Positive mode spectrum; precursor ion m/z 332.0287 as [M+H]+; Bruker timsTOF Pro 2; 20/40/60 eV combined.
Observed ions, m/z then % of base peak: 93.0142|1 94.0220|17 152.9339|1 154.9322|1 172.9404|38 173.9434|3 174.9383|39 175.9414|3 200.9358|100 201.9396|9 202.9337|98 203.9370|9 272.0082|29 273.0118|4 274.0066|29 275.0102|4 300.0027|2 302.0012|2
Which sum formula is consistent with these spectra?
C13H15BrFNO3
Enter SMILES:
CCCC(NC(=O)c1cc(F)ccc1Br)C(=O)OC
